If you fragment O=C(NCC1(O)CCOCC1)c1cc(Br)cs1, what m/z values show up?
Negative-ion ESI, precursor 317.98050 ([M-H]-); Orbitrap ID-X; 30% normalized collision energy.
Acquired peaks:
[41.99803,100]; [156.06583,58]; [160.90588,51]; [317.97980,9]
